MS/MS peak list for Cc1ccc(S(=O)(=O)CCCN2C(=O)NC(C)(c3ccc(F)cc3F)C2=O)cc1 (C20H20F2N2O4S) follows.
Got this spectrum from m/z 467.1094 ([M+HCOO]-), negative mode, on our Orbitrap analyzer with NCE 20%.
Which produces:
mz: [155.017, 162.036, 205.042, 333.073, 421.104]
relInt: [115, 35, 147, 73, 999]
assignment: ["C7H7O2S-", "C9H5FNO-", "C10H6FN2O2-", "C13H15F2N2O4S-", "C20H19F2N2O4S-"]
